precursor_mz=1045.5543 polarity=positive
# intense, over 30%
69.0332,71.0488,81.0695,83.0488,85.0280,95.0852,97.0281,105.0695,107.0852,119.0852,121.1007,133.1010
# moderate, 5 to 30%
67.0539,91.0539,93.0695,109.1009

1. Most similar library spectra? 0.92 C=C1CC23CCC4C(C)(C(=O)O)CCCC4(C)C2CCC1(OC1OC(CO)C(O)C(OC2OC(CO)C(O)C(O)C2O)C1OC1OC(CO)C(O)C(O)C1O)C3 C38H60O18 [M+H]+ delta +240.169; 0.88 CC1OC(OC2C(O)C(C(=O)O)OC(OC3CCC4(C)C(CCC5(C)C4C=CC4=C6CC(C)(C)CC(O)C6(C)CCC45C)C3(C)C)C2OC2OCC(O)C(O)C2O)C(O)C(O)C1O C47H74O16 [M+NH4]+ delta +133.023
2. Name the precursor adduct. [M+H]+
3. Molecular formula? C52H84O21
4. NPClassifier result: Terpenoids > Triterpenoids
5. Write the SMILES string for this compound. CC(C)=CC1CC(C)(O)C2C3CCC4C5(C)CCC(OC6OCC(O)C(OC7OC(CO)C(O)C(O)C7OC7OCC(O)C(O)C7O)C6OC6OC(C)C(O)C(O)C6O)C(C)(C)C5CCC4(C)C34COC2(C4)O1
6. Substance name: Jujuboside B
7. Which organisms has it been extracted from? Ziziphus jujuba, Ziziphus spina-christi, Hovenia dulcis
8. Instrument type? Orbitrap ID-X
9. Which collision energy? NCE 60
